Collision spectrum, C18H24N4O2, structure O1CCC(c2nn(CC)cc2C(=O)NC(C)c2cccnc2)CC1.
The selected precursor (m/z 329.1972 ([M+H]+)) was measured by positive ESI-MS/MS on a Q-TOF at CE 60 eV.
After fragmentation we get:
{77.0394, 180} | {78.0350, 226} | {79.0548, 108} | {80.0501, 124} | {106.0660, 999} | {109.0408, 83} | {109.0769, 89} | {116.0503, 44} | {118.0532, 49} | {119.0625, 53} | {131.0611, 50} | {132.0703, 75} | {133.0770, 198} | {135.0566, 84} | {135.0931, 72} | {161.1085, 90}
CCS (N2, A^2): 178.8
